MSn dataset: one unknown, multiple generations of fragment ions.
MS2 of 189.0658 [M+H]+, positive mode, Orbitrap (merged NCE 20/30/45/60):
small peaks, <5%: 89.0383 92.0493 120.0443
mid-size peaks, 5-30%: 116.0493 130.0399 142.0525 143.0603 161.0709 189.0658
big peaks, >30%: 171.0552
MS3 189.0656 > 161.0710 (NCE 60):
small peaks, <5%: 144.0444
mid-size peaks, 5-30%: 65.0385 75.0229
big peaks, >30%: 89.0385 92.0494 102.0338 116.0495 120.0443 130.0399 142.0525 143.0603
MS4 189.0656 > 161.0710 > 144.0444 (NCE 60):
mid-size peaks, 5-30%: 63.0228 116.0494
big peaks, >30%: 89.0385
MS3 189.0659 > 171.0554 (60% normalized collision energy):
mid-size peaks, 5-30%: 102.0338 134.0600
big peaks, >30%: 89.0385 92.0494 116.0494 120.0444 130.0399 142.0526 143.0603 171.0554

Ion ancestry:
C10H9N2O2+ -(CO)-> C9H9N2O+ -(H3N)-> C9H6NO+
C10H9N2O2+ -(H2O)-> C10H7N2O+
formula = C10H8N2O2
smiles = O=C(O)c1ccccc1-c1ncc[nH]1
name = 2-(1H-imidazol-2-yl)benzoic acid
